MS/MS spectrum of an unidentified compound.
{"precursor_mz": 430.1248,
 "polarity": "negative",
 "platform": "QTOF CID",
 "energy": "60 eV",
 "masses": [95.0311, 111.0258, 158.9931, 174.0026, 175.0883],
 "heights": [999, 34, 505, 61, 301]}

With [M-H]- as the ion type, we get M = 430.1248 + 1.0073 = 431.1321.
Searched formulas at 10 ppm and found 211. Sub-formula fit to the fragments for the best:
C15H21F4N3O7 +1.2 ppm, 100%
C21H22FN3O4S +1.3 ppm, 100%
C13H22Cl2F3N9 -1.5 ppm, 100%
Fragment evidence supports C21H22FN3O4S and C15H21F4N3O7 equally; accepted formula C21H22FN3O4S at +1.3 ppm with RDBE 12.
Subformula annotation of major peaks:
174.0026 C6H5FNO2S-, loss of C15H16N2O2
158.9931 C6H4FO2S-, loss of C15H17N3O2
95.0311 C6H4F-, loss of C15H17N3O4S
Conclusion: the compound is O=C(Nc1ccc(N2CCCC2=O)cc1)C1CCCN1S(=O)(=O)c1ccc(F)cc1, formula C21H22FN3O4S.
